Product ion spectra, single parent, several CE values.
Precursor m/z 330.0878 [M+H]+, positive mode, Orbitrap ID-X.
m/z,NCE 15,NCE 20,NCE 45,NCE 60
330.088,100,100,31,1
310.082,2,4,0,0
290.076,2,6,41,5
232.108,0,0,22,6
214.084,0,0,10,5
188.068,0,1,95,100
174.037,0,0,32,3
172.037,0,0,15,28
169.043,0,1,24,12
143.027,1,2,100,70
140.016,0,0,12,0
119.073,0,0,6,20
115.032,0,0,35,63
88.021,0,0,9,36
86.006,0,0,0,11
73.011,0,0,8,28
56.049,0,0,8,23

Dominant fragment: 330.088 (C14H15F3N3OS+) at low energy, 188.068 (C9H9F3N+) at high energy.
- Formula: C14H14F3N3OS
- SMILES: O=C1CSC(N2CCN(c3cccc(C(F)(F)F)c3)CC2)=N1
